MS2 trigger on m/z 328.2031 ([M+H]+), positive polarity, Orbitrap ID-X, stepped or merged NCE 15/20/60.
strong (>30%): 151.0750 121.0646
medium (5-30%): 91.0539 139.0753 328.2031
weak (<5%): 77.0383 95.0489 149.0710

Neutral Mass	327.1947
Candidate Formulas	C12H25N9S (+1.4 ppm), C19H25N3O2 (+3.5 ppm), C9H23F2N9O2 (+4.7 ppm); 13 CHNOPSFCl formulas within 5 ppm
Formula	C19H25N3O2
Fragments	151.0750 C9H11O2+; 139.0753 C8H11O2+; 121.0646 C8H9O+; 91.0539 C7H7+
Diagnostic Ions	121.0646 = methoxybenzyl; 91.0539 = benzyl/tropylium; 77.0383 = phenyl
Smiles	COc1ccc(CN2CCN(Cc3ccncc3)CC2)c(OC)c1
